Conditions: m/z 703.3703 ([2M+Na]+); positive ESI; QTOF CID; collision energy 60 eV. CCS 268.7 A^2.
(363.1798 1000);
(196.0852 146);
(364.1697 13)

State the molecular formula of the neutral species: C19H24N4O2
In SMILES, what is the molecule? CCC(=O)N1CCCC(C(=O)Nc2nccn2Cc2ccccc2)C1
Compound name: N-(1-benzyl-1H-imidazol-2-yl)-1-propanoylpiperidine-3-carboxamide
